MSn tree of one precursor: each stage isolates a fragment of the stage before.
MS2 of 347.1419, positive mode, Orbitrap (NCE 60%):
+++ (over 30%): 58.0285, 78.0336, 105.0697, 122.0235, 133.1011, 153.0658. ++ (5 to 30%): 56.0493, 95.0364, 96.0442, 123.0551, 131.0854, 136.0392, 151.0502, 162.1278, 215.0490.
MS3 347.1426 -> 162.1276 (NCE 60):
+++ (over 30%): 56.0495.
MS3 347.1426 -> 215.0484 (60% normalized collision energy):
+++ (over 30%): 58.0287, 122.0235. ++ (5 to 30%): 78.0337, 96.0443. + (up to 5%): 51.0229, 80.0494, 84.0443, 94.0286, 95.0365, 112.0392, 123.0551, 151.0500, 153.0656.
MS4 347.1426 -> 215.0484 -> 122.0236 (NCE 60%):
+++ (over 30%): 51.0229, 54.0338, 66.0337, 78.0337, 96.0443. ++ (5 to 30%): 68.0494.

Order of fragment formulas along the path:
C18H23N2O3S+ -(C7H7NO3S)-> C11H16N+
C18H23N2O3S+ -(C10H12)-> C8H11N2O3S+
adduct	[M+H]+
formula	C18H22N2O3S
smiles	Cc1ccc(C)c(C(C)N(C)C(=O)c2ccc(S(C)(=O)=O)nc2)c1
